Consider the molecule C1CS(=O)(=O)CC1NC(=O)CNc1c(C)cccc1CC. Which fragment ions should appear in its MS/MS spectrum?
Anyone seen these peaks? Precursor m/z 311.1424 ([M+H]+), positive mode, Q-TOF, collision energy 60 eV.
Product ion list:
(77.0391;0.02) (91.0543;0.08) (103.0551;0.02) (106.0660;0.05) (115.0546;0.03) (117.0579;0.05) (118.0653;0.09) (120.0813;0.53) (132.0815;0.48) (133.0892;1.00) (135.1034;0.04) (148.1129;0.09)
